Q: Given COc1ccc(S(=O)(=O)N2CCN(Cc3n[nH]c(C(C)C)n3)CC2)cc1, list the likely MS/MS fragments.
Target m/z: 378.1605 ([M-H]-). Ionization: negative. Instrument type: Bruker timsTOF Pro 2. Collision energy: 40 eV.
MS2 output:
92.027,"0.03" C4H2N3-; 108.022,"0.07"
123.080,"0.02"; 155.988,"0.10"
171.009,"0.29"; 184.007,"0.12" C7H6NO3S-
186.023,"0.28" C7H8NO3S-; 255.081,"1.00" C11H15N2O3S-
378.161,"0.05" C17H24N5O3S-
